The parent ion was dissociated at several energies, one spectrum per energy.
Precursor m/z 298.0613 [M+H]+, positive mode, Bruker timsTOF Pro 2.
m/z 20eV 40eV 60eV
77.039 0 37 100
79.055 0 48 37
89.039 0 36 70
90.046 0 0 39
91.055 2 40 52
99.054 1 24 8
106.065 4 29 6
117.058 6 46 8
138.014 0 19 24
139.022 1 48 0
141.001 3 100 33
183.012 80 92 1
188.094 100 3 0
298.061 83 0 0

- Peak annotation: 183.012 C8H7O3S+; 141.001 C6H5O2S+; 139.022 C7H7OS+; 91.055 C7H7+; 90.046 C7H6+; 89.039 C7H5+; 79.055 C6H7+; 77.039 C6H5+
- Determine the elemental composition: C10H11N5O4S
- Annotated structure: Cn1nnc(NS(=O)(=O)c2ccc(CC(=O)O)cc2)n1
